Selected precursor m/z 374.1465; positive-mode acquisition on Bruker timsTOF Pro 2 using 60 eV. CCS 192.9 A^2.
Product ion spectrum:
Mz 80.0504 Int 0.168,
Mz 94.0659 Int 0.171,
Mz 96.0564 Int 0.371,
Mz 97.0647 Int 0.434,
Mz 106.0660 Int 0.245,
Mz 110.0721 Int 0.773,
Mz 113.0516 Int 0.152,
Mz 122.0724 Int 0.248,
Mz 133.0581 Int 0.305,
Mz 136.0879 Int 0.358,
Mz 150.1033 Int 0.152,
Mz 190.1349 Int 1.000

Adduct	[M+H]+
Formula	C15H21F2N5O2S
Fragments	133.0581 C5H7F2N2+
Groups	sulfonamide, pyrazole
Smiles	O=S(=O)(Nc1cc(C2CCCCCC2)[nH]n1)c1cnn(CC(F)F)c1
Name	N-(5-cycloheptyl-1H-pyrazol-3-yl)-1-(2,2-difluoroethyl)-1H-pyrazole-4-sulfonamide
